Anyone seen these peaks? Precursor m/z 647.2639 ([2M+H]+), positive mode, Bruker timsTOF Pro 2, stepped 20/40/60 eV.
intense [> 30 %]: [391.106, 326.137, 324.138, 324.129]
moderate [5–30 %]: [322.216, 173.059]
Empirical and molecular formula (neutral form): C17H22ClNO3. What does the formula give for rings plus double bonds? 7. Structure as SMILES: Cc1ccc(N(C)C(=O)CC2CCC(C(=O)O)CC2)cc1Cl.
